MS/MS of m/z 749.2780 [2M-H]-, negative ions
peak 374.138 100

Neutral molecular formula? C18H21N3O6. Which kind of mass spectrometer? Bruker timsTOF Pro 2. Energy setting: 20 eV. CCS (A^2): 249.3.
